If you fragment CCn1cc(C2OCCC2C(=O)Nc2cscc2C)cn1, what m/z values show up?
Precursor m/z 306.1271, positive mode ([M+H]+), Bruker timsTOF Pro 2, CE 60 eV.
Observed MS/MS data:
78.0339 / 101 | 80.0496 / 151 | 81.0449 / 183 | 81.0574 / 128 | 85.0110 / 183 | 94.0661 / 143 | 112.0223 / 999 | 140.0175 / 116
CCS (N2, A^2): 177.9
